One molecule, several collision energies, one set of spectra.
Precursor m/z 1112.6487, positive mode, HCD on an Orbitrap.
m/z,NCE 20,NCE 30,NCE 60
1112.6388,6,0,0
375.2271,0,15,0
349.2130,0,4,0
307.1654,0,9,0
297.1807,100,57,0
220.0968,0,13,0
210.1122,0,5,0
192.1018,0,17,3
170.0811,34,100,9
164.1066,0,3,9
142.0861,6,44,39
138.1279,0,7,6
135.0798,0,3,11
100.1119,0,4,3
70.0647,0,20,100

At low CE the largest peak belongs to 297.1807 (C15H25N2O4+); by high CE, 70.0647 (C4H8N+) is largest.
Which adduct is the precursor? [M+H]+. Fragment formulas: 297.1807 C15H25N2O4+, 170.0811 C8H12NO3+, 142.0861 C7H12NO2+, 70.0647 C4H8N+. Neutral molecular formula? C57H89N7O15. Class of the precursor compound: Organic acids and derivatives / Peptidomimetics. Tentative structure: CCC(C)C1NC(=O)C(NC(=O)C(CC(C)C)N(C)C(=O)C2CCCN2C(=O)C(C)O)C(C)OC(=O)C(Cc2ccc(OC)cc2)N(C)C(=O)C2CCCN2C(=O)C(CC(C)C)NC(=O)C(C)C(=O)C(C(C)C)OC(=O)CC1O. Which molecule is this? Didemnin B.
